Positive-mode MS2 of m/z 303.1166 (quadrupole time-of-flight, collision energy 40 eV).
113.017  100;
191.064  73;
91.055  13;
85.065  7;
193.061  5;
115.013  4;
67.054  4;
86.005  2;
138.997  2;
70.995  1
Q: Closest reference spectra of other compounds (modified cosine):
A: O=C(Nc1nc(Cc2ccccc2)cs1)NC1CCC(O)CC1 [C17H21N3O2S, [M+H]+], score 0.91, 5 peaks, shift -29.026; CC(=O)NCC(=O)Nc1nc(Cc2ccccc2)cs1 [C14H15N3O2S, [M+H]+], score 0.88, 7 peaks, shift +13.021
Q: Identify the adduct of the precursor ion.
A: [M+H]+
Q: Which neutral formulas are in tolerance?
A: C16H18N2O2S (+1.4 ppm), C10H24Cl2N4S (-1.8 ppm), C9H21ClFN4O2P (+6.1 ppm); 49 CHNOPSFCl formulas within 10 ppm
Q: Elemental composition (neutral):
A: C16H18N2O2S
Q: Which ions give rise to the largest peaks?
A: 191.064 C10H11N2S+, 113.017 C4H5N2S+, 91.055 C7H7+, 85.065 C5H9O+, 67.054 C5H7+
Q: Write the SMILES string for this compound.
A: s1cc(Cc2ccccc2)nc1NC(=O)C1CCOCC1
